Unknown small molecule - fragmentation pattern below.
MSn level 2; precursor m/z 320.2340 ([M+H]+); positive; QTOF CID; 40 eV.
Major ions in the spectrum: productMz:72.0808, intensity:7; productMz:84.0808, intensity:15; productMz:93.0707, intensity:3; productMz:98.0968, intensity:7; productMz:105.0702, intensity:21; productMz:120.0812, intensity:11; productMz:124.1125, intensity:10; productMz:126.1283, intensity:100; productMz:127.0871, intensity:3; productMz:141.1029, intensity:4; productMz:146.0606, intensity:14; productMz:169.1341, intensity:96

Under [M+H]+, neutral M equals 320.2340 - 1.0073 = 319.2267 Da.
At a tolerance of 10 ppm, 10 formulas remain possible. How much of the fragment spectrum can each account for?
C15H30FN3O3 -1.2 ppm, 83%
C18H29N3O2 +2.3 ppm, 99%
C11H26FN9O +7.2 ppm, 83%
C15H33N3O2S -8.2 ppm, 83%
Formula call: C18H29N3O2 | +2.3 ppm | RDBE 6
Taking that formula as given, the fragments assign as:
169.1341 C9H17N2O+, loss of C9H13NO
146.0606 C9H8NO+, loss of C9H22N2O
126.1283 C8H16N+, loss of C10H14N2O2
124.1125 C8H14N+, loss of C10H16N2O2
120.0812 C8H10N+, loss of C10H20N2O2
105.0702 C8H9+, loss of C10H21N3O2
98.0968 C6H12N+, loss of C12H18N2O2
84.0808 C5H10N+, loss of C13H20N2O2; tetrahydropyridinium (piperidine type)
72.0808 C4H10N+, loss of C14H20N2O2
The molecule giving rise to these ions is CCCN1CCC(NC(=O)NCc2ccccc2COC)CC1 (C18H29N3O2).
